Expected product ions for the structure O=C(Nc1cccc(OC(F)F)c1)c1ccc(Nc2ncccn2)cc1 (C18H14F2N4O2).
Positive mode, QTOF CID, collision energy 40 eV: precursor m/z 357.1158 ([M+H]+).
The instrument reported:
s (over 30%): 198.067. m (5 to 30%): 172.088	170.072	158.042	289.109. w (up to 5%): 186.037	261.114	143.031.
